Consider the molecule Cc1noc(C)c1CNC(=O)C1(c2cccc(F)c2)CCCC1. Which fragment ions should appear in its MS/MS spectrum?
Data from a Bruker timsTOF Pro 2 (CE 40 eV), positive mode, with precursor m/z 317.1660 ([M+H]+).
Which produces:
dominant, > 30 %	109.045 [C7H6F+],163.093 [C11H12F+]
intermediate, 5–30 %	68.050 [C4H6N+],82.065 [C5H8N+],98.061 [C5H8NO+],110.060 [C6H8NO+]
minor, ≤ 5 %	67.054 [C5H7+],86.060,100.076,126.055,135.061 [C9H8F+],208.113 [C12H15FNO+]
